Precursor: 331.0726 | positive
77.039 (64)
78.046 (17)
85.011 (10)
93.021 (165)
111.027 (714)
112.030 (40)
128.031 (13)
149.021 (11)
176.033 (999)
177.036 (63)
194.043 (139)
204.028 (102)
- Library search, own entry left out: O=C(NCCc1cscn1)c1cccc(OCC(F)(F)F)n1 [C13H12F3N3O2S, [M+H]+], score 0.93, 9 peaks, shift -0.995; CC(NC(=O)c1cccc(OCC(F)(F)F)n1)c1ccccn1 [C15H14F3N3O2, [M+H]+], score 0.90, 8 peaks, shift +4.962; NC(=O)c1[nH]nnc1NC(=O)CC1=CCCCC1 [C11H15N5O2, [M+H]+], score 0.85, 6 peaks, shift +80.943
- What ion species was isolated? [M+H]+
- Which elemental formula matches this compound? C14H13F3N2O2S
- MS2 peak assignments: 176.033 C7H5F3NO+, 111.027 C6H7S+, 93.021 C5H3NO+
- Structure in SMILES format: O=C(NCCc1cccs1)c1cccc(OCC(F)(F)F)n1
- Compound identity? N-[2-(thiophen-2-yl)ethyl]-6-(2,2,2-trifluoroethoxy)pyridine-2-carboxamide
- Instrument: Bruker timsTOF Pro 2
- Which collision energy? 40 eV
- CCS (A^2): 170.0
